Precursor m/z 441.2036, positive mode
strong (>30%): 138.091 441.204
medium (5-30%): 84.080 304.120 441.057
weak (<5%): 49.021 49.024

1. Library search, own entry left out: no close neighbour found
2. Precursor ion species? [M+H]+
3. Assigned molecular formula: C25H24N6O2
4. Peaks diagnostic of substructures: 84.080 = tetrahydropyridinium (piperidine type)
5. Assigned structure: C=CC(=O)N1CCCC(n2nc(-c3ccc(Oc4ccccc4)cc3)c3c(N)ncnc32)C1
6. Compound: Ibrutinib
7. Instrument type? Orbitrap ID-X
8. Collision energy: 20% (normalized)
